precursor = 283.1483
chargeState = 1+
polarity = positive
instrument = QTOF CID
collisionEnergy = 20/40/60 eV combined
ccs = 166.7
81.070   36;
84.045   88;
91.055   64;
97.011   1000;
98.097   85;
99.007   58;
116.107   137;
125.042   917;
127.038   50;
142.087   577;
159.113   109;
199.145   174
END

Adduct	[M+H]+
Neutral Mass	282.1402
Precursor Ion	C14H23N2O2S+
Fragments	199.145 C10H19N2O2+; 159.113 C7H15N2O2+; 142.087 C7H12NO2+; 125.042 C7H9S+; 116.107 C6H14NO+; 98.097 C6H12N+; 97.011 C5H5S+; 84.045 C4H6NO+
Formula	C14H22N2O2S
Rdbe	5
Groups	urea; morpholine; thiophene
Smiles	CCC(NC(=O)N1CC(C)OC(C)C1)c1cccs1
